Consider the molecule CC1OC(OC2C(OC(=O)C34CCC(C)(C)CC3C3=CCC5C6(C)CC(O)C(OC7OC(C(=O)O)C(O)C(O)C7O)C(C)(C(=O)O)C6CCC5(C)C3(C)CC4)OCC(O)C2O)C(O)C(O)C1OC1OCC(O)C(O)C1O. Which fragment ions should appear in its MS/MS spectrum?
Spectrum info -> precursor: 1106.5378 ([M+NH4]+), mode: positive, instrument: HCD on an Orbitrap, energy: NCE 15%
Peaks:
457.331 100
279.108 74 <C11H19O8+>
225.076 30
111.044 29
503.336 26
243.087 23 <C11H15O6+>
97.028 15 <C5H5O2+>
439.322 14
115.038 14 <C5H7O3+>
261.097 13 <C11H17O7+>
